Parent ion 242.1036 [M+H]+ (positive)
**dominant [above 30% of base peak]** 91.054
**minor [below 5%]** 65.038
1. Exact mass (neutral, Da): 241.0964
2. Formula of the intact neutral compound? C12H11N5O
3. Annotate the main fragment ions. 91.054 C7H7+
4. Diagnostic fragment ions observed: 91.054 = benzyl/tropylium
5. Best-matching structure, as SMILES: Nc1nc(OCc2ccccc2)c2[nH]cnc2n1
6. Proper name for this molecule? o6-benzylguanine
7. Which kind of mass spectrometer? Orbitrap ID-X
8. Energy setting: 60% (normalized)
